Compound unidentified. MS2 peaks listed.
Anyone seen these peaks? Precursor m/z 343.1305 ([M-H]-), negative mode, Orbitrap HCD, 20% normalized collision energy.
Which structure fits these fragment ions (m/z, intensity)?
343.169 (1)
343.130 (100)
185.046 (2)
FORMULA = C19H16N6O
GROUPS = amide; benzene ring; pyridine; pyrazole
SMILES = O=C(Nc1cc(-c2ccncc2)[nH]n1)c1ccc(Cn2cccn2)cc1
